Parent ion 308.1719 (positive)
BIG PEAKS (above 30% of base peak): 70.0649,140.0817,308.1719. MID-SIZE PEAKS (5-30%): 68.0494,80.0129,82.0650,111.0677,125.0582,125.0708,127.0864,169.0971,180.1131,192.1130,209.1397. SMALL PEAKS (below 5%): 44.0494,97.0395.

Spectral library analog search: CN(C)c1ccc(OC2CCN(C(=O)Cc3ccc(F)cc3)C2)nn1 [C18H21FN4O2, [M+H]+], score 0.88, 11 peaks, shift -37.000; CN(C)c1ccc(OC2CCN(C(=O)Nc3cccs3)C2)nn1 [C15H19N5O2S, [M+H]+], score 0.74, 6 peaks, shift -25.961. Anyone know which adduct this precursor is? [M+H]+. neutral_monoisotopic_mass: 307.1644. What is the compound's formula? C14H21N5O3. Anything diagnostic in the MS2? 70.0649 = pyrrolinium (proline/pyrrolidine immonium). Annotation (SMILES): CC(=O)NCC(=O)N1CCC(Oc2ccc(N(C)C)nn2)C1. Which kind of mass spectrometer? Orbitrap ID-X, MSn scans merged into one pseudo-MS2. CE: NCE 20/30/40/60 merged.
